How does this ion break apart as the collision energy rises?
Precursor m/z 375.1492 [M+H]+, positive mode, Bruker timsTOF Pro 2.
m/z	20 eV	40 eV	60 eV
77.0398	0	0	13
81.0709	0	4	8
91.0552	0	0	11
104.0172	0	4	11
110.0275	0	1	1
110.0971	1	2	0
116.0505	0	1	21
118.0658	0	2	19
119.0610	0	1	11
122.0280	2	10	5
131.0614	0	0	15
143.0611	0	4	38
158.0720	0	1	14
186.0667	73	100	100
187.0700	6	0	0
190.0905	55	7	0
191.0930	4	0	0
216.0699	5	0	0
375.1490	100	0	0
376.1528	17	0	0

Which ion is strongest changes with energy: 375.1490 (C18H23N4O3S+) at the low end, 186.0667 (C10H8N3O+) at the high end.
Formula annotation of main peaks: 190.0905 C8H16NO2S+; 186.0667 C10H8N3O+; 158.0720 C9H8N3+; 143.0611 C9H7N2+; 122.0280 C3H8NO2S+; 119.0610 C7H7N2+; 118.0658 C8H8N+; 104.0172 C3H6NOS+
Which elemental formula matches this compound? C18H22N4O3S
What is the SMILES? O=C(Nc1ccn(-c2ccccc2)n1)N1CCC2(CCC2)S(=O)(=O)CC1
What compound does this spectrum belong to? 5,5-dioxo-N-(1-phenyl-1H-pyrazol-3-yl)-5lambda6-thia-8-azaspiro[3.6]decane-8-carboxamide
